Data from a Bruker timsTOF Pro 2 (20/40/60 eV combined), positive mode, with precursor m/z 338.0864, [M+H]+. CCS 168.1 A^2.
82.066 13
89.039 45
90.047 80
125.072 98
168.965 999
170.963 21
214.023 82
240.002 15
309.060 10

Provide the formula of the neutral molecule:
C15H20BrN3O
Which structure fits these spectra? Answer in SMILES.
CCN(Cc1ccccc1Br)C(=O)NC1C2CNCC21
